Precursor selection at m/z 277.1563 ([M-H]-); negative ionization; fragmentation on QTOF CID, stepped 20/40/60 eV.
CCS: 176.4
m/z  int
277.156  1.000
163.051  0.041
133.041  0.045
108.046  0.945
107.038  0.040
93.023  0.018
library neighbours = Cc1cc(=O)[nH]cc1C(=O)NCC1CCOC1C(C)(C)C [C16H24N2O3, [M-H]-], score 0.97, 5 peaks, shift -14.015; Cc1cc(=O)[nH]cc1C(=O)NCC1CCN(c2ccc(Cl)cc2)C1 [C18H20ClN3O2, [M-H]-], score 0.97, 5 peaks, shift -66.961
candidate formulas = C15H22N2O3 (+1.9 ppm), C13H27O4P (-4.0 ppm), C10H23ClN6O (+5.0 ppm), C9H23N6O2P (+5.6 ppm), C15H25ClF2 (+8.2 ppm); 12 CHNOPSFCl formulas within 10 ppm
formula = C15H22N2O3
name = 4-methyl-6-oxo-N-{[(2R,3R)-2-(propan-2-yl)oxolan-3-yl]methyl}-1,6-dihydropyridine-3-carboxamide
smiles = Cc1cc(=O)[nH]cc1C(=O)NCC1CCOC1C(C)C
